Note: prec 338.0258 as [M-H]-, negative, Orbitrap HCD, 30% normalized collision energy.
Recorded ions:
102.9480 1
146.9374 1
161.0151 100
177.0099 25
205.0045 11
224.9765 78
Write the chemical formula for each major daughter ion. 177.0099 C5H7NO4S-, 161.0151 C5H7NO3S-
Assigned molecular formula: C15H14ClNO4S
What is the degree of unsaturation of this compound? 9
What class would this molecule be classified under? Naphthalenes / Naphthalene sulfonic acids and derivatives
Propose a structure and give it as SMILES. O=C(O)C1CCCN1S(=O)(=O)c1cccc2cccc(Cl)c12
Title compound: 1-[(8-chloro-1-naphthyl)sulfonyl]proline
